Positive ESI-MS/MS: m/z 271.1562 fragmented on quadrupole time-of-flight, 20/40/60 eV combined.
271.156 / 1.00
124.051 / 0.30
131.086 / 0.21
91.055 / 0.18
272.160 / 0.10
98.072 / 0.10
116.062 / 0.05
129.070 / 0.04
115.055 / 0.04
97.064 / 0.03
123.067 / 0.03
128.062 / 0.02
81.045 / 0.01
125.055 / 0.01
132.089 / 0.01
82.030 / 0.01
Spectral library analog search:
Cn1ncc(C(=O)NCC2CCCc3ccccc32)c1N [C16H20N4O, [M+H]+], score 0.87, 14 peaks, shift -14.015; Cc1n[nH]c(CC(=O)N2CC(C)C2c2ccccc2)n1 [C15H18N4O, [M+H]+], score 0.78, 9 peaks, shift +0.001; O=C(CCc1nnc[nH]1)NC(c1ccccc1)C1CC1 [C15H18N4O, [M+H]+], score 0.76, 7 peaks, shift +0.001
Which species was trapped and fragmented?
[M+H]+
Formula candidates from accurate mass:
C15H18N4O (+3.2 ppm), C11H23FO6 (+3.9 ppm), C11H24ClFN2O2 (-7.8 ppm); 16 CHNOPSFCl formulas within 10 ppm
Q: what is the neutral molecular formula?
C15H18N4O
Any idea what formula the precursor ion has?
C15H19N4O+
Give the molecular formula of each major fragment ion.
131.086 C10H11+, 129.070 C10H9+, 124.051 C5H6N3O+, 116.062 C9H8+, 115.055 C9H7+, 98.072 C4H8N3+, 91.055 C7H7+
Count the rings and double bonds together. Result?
9
Key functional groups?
amide, benzene ring, pyrazole
Q: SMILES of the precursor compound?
c1(N)c(C(=O)NCC2CCc3ccccc32)cnn1C
